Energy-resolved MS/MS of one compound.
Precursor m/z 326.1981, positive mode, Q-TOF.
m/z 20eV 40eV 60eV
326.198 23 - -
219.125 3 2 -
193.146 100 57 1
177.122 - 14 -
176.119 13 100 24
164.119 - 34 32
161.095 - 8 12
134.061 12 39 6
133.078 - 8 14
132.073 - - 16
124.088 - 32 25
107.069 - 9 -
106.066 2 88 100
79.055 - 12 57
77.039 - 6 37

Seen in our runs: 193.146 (C10H17N4+) tops the low-energy scan, 106.066 (C7H8N+) tops the high-energy scan.
Ionized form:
[M+H]+
What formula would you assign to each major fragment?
193.146 C10H17N4+, 176.119 C10H14N3+, 164.119 C9H14N3+, 134.061 C8H8NO+, 133.078 C8H9N2+, 124.088 C6H10N3+, 106.066 C7H8N+, 77.039 C6H5+
Which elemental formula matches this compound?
C18H23N5O
Structure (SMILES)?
C1(c2ccc(N(C)C)nn2)CCCN1C(=O)c1cc[nH]c1C1CC1
